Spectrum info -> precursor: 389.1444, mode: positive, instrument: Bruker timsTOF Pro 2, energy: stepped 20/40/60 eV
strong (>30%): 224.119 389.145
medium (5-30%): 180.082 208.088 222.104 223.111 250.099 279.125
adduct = [M+H]+
neutral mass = 388.1358
formula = C22H20N4OS
precursor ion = C22H21N4OS+
groups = amide; benzene ring; pyridine; thiophene; pyrazole
smiles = Cc1nn(C)c2nc(-c3ccccc3)cc(C(=O)N3CCc4sccc4C3)c12
